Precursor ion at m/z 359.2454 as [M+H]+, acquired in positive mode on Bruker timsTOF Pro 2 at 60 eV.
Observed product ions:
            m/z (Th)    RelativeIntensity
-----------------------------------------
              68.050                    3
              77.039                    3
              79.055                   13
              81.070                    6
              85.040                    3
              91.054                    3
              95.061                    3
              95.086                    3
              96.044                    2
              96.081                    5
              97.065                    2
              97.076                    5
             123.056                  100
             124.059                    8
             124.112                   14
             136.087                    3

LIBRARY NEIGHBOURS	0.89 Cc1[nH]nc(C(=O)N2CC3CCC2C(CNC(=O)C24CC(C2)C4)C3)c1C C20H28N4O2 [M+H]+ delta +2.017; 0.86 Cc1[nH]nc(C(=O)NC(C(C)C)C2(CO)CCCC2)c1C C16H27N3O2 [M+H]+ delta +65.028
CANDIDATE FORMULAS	C17H31FN4O3 (+0.3 ppm), C18H35N2O3P (-1.1 ppm), C20H30N4O2 (+3.5 ppm), C10H28F2N10O2 (+4.6 ppm), C17H34ClF3N2 (+5.2 ppm); 22 CHNOPSFCl formulas within 10 ppm
FORMULA	C20H30N4O2
SMILES	CCC1CC1C(=O)N1CC2(CCC2)CC1CNC(=O)c1c(C)cnn1C
